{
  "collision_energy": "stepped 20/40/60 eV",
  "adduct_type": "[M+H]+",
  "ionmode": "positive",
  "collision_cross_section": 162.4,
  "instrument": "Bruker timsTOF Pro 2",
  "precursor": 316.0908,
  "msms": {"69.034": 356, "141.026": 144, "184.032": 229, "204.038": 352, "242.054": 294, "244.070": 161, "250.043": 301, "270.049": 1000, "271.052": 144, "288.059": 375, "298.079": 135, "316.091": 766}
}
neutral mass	315.0831
precursor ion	C13H13F3N3O3+
fragments	288.059 C11H9F3N3O3+, 270.049 C11H7F3N3O2+, 69.034 C4H5O+
neutral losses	C2H4 (ethylene) to 288.059
formula	C13H12F3N3O3
rdbe	8
groups	pyridine; trifluoromethyl
smiles	O=c1[nH]c(C(F)(F)F)ccc1-c1noc(CC2CCOC2)n1
